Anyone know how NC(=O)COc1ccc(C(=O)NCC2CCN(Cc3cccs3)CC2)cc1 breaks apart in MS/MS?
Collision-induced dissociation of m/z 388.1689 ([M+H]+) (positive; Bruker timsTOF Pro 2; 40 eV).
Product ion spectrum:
97.011 [100]
178.050 [10]
121.029 [6]
CCS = 199.9
